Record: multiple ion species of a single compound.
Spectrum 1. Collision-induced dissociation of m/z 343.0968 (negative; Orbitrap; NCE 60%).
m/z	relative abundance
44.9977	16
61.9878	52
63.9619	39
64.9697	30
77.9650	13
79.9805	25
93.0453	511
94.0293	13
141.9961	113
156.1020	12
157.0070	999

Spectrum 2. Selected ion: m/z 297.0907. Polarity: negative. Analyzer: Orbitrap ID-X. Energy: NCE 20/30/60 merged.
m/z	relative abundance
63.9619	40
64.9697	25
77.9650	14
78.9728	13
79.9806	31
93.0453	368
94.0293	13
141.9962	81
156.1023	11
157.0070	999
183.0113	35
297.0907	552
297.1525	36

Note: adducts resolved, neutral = 298.0986 from 343.0968 as [M+HCOO]-; 298.0980 from 297.0907 as [M-H]-.
What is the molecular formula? C13H18N2O4S
What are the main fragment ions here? from the [M+HCOO]- precursor, 157.0070 C5H5N2O2S-, 141.9961 C5H4NO2S-, 64.9697 HO2S-, 63.9619 O2S-
Which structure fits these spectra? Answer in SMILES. O=C(O)C1CCC(CNS(=O)(=O)c2cccnc2)CC1
